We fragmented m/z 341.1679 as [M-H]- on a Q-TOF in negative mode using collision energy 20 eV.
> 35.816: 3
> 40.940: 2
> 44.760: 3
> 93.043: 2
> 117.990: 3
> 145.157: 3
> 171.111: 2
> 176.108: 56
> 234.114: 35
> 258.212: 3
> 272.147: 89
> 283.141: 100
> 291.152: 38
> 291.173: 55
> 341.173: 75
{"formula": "C17H24F2N2O3", "fragments": "291.173 C16H23N2O3-", "smiles": "CC(C)(C)c1ccc(C(=O)NCC(=O)NC(CCO)C(F)F)cc1"}
